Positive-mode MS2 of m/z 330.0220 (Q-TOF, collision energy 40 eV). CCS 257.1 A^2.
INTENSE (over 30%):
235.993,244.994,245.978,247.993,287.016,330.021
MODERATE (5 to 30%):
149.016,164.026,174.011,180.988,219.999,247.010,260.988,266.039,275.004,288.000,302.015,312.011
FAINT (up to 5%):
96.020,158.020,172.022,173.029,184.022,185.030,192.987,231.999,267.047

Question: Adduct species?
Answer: [M+H]+
Question: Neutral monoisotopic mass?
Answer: 329.0138
Question: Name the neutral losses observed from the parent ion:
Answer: H2O (water) to 312.011
Question: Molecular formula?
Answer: C14H8ClN5OS
Question: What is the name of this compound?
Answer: 6-(2-chlorophenyl)-2-(4H-1,2,4-triazol-3-yl)-3H,4H-thieno[3,2-d]pyrimidin-4-one
Question: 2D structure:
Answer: O=c1[nH]c(-c2nnc[nH]2)nc2cc(-c3ccccc3Cl)sc12
